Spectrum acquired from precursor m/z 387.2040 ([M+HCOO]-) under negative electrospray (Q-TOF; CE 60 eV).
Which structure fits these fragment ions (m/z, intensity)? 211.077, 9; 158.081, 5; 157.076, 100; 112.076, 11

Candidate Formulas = C19H26N4O2 (+0.6 ppm), C14H27ClN8 (+3.1 ppm), C14H32FN2O4P (-7.5 ppm), C12H31N4O5P (+7.6 ppm), C11H27FN6O5 (+9.1 ppm); 33 CHNOPSFCl formulas within 10 ppm
Formula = C19H26N4O2
Fragments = 157.076 C10H9N2-; 112.076 C6H10NO-
Smiles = Cc1nccn1-c1ccc(C(C)NC(=O)N2CCC(CO)CC2)cc1
